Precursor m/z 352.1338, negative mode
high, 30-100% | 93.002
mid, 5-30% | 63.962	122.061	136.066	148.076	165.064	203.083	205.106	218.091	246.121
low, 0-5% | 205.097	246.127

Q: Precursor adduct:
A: [M-H]-
Q: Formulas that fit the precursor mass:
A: C16H23N3O4S (+0.4 ppm), C14H25F2N3OS2 (+1.0 ppm), C9H23F3N5O4P (-8.2 ppm); 66 CHNOPSFCl formulas within 10 ppm
Q: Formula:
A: C16H23N3O4S
Q: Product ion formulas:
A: 205.097 C11H13N2O2-; 203.083 C11H11N2O2-; 122.061 C7H8NO-; 93.002 C2H5O2S-; 63.962 O2S-
Q: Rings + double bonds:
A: 7
Q: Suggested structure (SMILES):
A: CCc1cc(C(=O)NC2C3CC2N(CCS(C)(=O)=O)C3)cc(=O)[nH]1
Q: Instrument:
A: Bruker timsTOF Pro 2
Q: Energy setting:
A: 40 eV
Q: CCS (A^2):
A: 185.0
